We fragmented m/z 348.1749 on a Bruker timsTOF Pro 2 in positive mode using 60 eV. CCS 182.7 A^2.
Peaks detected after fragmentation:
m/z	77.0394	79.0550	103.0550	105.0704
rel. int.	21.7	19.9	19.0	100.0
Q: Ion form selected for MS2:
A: [M+H]+
Q: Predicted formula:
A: C18H25N3O2S
Q: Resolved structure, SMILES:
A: Cc1c(S(=O)(=O)N(CC)C2CC2)c(C)nn1Cc1cccc(C)c1
